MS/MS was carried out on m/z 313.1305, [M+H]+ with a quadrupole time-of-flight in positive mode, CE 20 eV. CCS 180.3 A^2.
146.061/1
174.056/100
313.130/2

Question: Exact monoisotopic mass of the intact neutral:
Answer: 312.1222
Question: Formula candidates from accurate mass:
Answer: C16H16N4O3 (+3.1 ppm), C14H18F2N4S (+3.8 ppm), C8H21ClN8OS (-4.9 ppm), C9H13FN10O2 (+8.1 ppm), C13H17F5N2O (-9.2 ppm); 41 CHNOPSFCl formulas within 10 ppm
Question: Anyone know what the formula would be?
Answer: C16H16N4O3
Question: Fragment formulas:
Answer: 174.056 C10H8NO2+
Question: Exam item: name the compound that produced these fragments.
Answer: N-[(5-cyclopropyl-1,3,4-oxadiazol-2-yl)methyl]-5-methoxy-1H-indole-2-carboxamide
Question: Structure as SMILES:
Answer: c1(C(=O)NCc2nnc(C3CC3)o2)cc2cc(OC)ccc2[nH]1
